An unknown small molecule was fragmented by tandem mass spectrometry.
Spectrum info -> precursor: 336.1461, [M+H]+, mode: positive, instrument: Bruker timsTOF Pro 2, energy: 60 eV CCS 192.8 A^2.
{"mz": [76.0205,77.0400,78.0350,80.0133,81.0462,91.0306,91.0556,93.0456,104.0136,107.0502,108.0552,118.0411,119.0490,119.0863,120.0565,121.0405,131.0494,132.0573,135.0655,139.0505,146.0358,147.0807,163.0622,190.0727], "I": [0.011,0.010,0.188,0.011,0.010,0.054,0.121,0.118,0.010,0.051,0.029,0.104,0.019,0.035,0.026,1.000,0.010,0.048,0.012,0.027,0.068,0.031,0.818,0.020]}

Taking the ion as [M+H]+, the neutral mass is 336.1461 - 1.0073 = 335.1388 Da.
Mass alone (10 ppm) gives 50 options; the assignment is C18H17N5O2, error +1.8 ppm, RDBE 13.
Top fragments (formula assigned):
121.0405 C6H5N2O+, loss of C12H13N3O
119.0863 C9H11+, loss of C9H7N5O2
107.0502 C7H7O+, loss of C11H11N5O
93.0456 C5H5N2+, loss of C13H13N3O2
91.0556 C7H7+, loss of C11H11N5O2; benzyl/tropylium
91.0306 C5H3N2+, loss of C13H15N3O2
78.0350 C5H4N+, loss of C13H14N4O2
This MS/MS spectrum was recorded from O=C(NC1CCCOc2ccccc21)c1ccnc(-n2cncn2)c1, which has the formula C18H17N5O2.
